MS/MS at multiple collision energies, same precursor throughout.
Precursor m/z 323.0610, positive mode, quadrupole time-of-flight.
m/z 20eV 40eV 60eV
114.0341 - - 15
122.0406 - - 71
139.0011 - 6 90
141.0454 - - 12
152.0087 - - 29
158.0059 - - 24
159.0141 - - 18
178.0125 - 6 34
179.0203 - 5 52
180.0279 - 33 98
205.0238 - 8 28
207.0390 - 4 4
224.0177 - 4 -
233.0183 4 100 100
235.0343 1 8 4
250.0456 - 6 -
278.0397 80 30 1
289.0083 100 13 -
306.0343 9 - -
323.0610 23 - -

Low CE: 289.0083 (C13H6FN2O3S+) most intense. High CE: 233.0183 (C11H6FN2OS+) most intense.
Precursor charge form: [M+H]+. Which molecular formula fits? C13H11FN4O3S. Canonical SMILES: NC(=O)C(NC(=O)c1cnc(-c2ccccc2F)s1)C(N)=O.
